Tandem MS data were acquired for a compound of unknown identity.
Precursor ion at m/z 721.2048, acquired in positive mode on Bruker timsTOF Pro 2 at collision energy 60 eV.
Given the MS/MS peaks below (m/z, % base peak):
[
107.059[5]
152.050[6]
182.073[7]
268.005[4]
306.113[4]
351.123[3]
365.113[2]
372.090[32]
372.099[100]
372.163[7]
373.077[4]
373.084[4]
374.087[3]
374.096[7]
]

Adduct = [2M+Na]+
Formula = C14H18F3N3O2S
Smiles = Cn1cc(C2CS(=O)CCN2C(=O)CC2(C(F)(F)F)CC2)cn1
